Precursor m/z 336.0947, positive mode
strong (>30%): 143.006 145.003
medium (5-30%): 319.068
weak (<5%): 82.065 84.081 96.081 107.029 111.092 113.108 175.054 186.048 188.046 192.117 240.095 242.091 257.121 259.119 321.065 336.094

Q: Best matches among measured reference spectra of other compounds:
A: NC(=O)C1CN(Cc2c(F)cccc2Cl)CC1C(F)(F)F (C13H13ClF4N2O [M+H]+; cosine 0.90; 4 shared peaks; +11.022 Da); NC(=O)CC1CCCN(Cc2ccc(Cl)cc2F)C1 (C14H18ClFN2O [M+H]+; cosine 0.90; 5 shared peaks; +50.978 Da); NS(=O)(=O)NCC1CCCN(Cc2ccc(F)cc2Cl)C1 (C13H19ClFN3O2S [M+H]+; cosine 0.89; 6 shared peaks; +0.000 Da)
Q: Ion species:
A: [M+H]+
Q: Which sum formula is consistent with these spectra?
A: C13H19ClFN3O2S
Q: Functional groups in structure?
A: tertiary amine; sulfonamide; benzene ring; piperidine; aryl fluoride; aryl chloride
Q: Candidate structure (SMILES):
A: S(N)(=O)(=O)NCC1CCCN(Cc2c(F)cccc2Cl)C1
Q: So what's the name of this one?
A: N-({1-[(2-chloro-6-fluorophenyl)methyl]piperidin-3-yl}methyl)aminosulfonamide
Q: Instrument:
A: Bruker timsTOF Pro 2
Q: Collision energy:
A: 40 eV
Q: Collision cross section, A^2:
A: 168.3
